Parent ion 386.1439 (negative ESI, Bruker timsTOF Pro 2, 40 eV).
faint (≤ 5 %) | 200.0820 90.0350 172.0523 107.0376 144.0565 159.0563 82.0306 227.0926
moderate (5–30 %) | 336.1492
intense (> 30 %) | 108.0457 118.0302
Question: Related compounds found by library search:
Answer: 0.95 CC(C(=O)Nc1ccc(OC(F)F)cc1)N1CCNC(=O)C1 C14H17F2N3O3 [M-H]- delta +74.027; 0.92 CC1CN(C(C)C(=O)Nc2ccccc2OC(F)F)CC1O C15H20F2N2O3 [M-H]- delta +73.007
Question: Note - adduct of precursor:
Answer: [M-H]-
Question: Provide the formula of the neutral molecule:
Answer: C19H19F2N5O2
Question: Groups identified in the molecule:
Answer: amide; tertiary amine; nitrile; benzene ring; pyridine; piperazine
Question: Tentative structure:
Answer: c1cccc(NC(=O)CN2CCN(c3cc(C#N)ccn3)CC2)c1OC(F)F
